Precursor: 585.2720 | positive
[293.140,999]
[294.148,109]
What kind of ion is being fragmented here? [2M+H]+
Neutral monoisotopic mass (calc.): 292.1324
What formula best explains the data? C17H16N4O
Annotate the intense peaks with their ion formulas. 293.140 C17H17N4O+
Instrument: Bruker timsTOF Pro 2
CE: 20 eV
Collision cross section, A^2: 278.4
